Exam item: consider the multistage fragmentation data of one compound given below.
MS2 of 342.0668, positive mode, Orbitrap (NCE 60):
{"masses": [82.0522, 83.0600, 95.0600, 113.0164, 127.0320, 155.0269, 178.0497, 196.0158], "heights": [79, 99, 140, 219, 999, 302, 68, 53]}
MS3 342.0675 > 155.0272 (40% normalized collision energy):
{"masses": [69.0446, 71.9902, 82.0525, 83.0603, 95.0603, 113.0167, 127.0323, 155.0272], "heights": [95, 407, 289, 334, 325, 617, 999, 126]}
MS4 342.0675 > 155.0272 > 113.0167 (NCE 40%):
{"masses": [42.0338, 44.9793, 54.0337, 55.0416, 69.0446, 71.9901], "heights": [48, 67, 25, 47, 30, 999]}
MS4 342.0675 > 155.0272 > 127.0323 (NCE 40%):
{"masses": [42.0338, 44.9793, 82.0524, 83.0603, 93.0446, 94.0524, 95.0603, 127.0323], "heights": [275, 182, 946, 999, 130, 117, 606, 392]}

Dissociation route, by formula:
C14H17ClN3O3S+ -(C8H10ClNO2)-> C6H7N2OS+ -(C2H2O)-> C4H5N2S+
C14H17ClN3O3S+ -(C8H10ClNO2)-> C6H7N2OS+ -(CO)-> C5H7N2S+
Precursor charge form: [M+H]+
Elemental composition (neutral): C14H16ClN3O3S
What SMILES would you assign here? COc1cc(OC)c(NC(=O)CSc2nccn2C)cc1Cl
